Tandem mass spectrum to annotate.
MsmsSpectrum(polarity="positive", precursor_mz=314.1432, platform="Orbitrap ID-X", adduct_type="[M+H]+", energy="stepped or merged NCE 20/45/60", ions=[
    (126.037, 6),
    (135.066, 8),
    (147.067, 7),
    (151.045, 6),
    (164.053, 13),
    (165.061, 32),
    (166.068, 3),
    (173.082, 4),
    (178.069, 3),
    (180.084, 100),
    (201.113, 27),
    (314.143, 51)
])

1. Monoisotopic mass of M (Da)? 313.1361
2. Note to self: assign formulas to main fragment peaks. 201.113 C11H13N4+; 180.084 C10H14NS+; 165.061 C9H11NS+; 164.053 C9H10NS+; 135.066 C6H7N4+
3. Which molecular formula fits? C16H19N5S
4. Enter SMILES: CCc1csc(C2CCCN(c3ncnc4[nH]ccc34)C2)n1
